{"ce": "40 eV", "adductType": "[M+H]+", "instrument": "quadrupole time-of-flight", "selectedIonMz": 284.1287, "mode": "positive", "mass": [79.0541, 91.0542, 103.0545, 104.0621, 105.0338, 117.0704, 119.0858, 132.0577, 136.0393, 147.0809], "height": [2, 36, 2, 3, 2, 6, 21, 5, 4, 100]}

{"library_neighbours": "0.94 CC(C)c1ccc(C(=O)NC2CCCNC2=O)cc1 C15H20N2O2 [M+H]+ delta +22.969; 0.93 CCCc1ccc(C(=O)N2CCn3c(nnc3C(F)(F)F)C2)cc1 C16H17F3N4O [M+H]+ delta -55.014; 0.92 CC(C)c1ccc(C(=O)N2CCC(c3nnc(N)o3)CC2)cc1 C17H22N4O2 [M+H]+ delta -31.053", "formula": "C17H17NO3", "precursor_ion": "C17H18NO3+", "diagnostic_ions": "105.0338 = benzoyl, 91.0542 = benzyl/tropylium", "smiles": "CC(C)c1ccc(C(=O)Nc2ccc(C(=O)O)cc2)cc1"}
